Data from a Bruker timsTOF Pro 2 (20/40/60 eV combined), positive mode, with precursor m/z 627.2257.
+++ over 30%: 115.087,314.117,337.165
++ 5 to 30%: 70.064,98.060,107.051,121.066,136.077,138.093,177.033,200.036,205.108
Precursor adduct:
[2M+H]+
Candidate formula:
C13H19N3O4S
Annotate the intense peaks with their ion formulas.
314.117 C13H20N3O4S+; 138.093 C8H12NO+; 136.077 C8H10NO+; 121.066 C8H9O+; 115.087 C5H11N2O+; 98.060 C5H8NO+; 70.064 C4H8N+
Key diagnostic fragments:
70.064 = pyrrolinium (proline/pyrrolidine immonium)
In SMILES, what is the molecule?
O=C1CCC(CNS(=O)(=O)N2CCCC2c2ccco2)N1
